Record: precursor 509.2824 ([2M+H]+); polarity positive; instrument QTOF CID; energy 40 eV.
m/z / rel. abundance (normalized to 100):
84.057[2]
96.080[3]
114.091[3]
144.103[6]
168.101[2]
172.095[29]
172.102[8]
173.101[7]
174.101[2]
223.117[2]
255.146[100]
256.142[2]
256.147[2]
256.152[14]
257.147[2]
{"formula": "C11H18N4O3", "fragments": "255.146 C11H19N4O3+, 144.103 C7H14NO2+", "smiles": "COCC1(C(=O)O)CCCN1Cc1cnnn1C"}
